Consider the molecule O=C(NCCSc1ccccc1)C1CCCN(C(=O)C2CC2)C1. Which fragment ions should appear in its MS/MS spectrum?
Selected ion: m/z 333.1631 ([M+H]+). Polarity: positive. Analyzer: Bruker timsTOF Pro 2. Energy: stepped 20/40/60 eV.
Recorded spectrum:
84.0813(39)(C5H10N+)  109.0112(16)(C6H5S+)  112.0764(37)(C6H10NO+)  135.0269(6)(C8H7S+)  137.0428(37)(C8H9S+)  152.1080(19)(C9H14NO+)  180.1029(50)(C10H14NO2+)  223.1449(6)(C12H19N2O2+)
265.1383(31)(C14H21N2OS+)  333.1638(100)(C18H25N2O2S+)
Collision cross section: 178.8
